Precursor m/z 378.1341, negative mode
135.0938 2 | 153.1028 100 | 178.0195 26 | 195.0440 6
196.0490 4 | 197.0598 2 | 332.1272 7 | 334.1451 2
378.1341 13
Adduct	[M+HCOO]-
Formula	C16H20ClN5O
Smiles	CC1CC=CCC1NC(=O)NCCc1cnc2c(Cl)cnn2c1
Name	rac-3-(2-{3-chloropyrazolo[1,5-a]pyrimidin-6-yl}ethyl)-1-[(1R,6R)-6-methylcyclohex-3-en-1-yl]urea
Instrument	Bruker timsTOF Pro 2
Collision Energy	20/40/60 eV combined
Ccs	187.5
